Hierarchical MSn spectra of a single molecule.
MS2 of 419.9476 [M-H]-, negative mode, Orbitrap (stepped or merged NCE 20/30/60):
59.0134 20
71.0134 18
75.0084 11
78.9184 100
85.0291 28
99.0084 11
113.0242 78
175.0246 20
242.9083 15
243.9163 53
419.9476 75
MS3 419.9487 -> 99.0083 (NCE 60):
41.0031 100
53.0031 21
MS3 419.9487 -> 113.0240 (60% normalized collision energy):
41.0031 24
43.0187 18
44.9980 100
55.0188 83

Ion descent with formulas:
C14H12BrClNO7- -(C10H9BrClNO4)-> C4H3O3-
C14H12BrClNO7- -(C9H7BrClNO4)-> C5H5O3-
- What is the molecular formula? C14H13BrClNO7
- What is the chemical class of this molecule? Organic oxygen compounds > Organooxygen compounds > Carbohydrates and carbohydrate conjugates
- Best-matching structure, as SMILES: C1(C(=O)O)OC(Oc2c[nH]c3ccc(Br)c(Cl)c23)C(O)C(O)C1O
